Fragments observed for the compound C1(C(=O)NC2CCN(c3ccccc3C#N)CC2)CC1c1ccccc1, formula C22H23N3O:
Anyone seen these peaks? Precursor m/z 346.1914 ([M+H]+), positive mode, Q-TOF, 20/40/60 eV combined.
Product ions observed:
mz: 77.039 91.055 115.055 117.070 127.055 129.045 131.061 145.065 155.061 157.078 168.081 185.108 202.134 346.192
RA: 3 13 27 46 100 2 6 69 3 3 4 34 34 50
ion: [C6H5+] [C7H7+] [C9H7+] [C9H9+] [C10H7+] [C8H5N2+] [C8H7N2+] [C10H9O+] [C10H7N2+] [C10H9N2+] [C12H10N+] [C12H13N2+] [C12H16N3+] [C22H24N3O+]
CCS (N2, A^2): 190.9
